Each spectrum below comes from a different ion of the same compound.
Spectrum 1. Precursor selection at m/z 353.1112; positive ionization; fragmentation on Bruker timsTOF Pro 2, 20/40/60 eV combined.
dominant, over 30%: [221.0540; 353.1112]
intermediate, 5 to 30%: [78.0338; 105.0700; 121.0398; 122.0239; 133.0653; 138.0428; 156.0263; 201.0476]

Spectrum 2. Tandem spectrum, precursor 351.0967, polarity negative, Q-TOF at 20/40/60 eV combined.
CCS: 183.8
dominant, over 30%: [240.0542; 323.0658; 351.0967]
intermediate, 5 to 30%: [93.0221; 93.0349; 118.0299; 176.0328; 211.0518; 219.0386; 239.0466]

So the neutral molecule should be 352.1039 from 353.1112 as [M+H]+, 352.1040 from 351.0967 as [M-H]-.
1. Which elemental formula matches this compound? C17H15F3N2O3
2. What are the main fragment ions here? from the [M+H]+ precursor, 221.0540 C8H8F3N2O2+, 133.0653 C9H9O+, 122.0239 C6H4NO2+, 121.0398 C6H5N2O+, 78.0338 C5H4N+
3. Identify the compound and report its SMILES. O=C(NC1CCOc2ccccc21)c1ccc(OCC(F)(F)F)nc1
